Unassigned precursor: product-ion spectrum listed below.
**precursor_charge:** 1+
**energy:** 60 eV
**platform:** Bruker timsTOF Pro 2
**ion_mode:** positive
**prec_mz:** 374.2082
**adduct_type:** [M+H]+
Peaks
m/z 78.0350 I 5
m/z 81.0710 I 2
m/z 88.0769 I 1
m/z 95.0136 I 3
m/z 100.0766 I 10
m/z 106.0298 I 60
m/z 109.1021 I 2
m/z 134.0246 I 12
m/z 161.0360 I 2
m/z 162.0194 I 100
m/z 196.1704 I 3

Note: [M+H]+ assumed; M = 374.2082 - 1.0073 = 373.2009 Da.
Within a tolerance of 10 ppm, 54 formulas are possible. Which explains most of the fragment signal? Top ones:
C20H27N3O4 +2.1 ppm, 100%
C18H29F2N3OS +2.6 ppm, 92%
C15H28ClN7O2 +4.3 ppm, 93%
C14H28N7O3P +4.8 ppm, 99%
Coverage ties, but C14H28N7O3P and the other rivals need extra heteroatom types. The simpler C20H27N3O4 is right (+2.1 ppm; RDBE 9).
My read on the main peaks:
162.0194 C8H4NO3+, loss of C12H24N2O
134.0246 C7H4NO2+, loss of C13H24N2O2
106.0298 C6H4NO+, loss of C14H24N2O3
100.0766 C5H10NO+, loss of C15H18N2O3; methylene-morpholinium
Proposed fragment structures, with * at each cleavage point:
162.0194 *C(=O)c1ncoc1-c1ccco1
134.0246 *c1ncoc1-c1ccco1
100.0766 *CN1CCOCC1
Assigned: 5-(furan-2-yl)-N-({1-[(morpholin-4-yl)methyl]cyclohexyl}methyl)-1,3-oxazole-4-carboxamide / C20H27N3O4 / o1cccc1-c1ocnc1C(=O)NCC1(CN2CCOCC2)CCCCC1
